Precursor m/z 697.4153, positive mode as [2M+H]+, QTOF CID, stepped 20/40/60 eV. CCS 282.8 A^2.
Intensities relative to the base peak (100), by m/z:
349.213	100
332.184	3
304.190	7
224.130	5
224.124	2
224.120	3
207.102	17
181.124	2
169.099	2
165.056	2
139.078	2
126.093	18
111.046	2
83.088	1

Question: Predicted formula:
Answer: C19H28N2O4
Question: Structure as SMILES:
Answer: CCCOc1ccc(C(=O)NC2CCC(C(N)=O)CC2)cc1OCC
Question: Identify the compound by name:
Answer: N-(4-carbamoylcyclohexyl)-3-ethoxy-4-propoxybenzamide
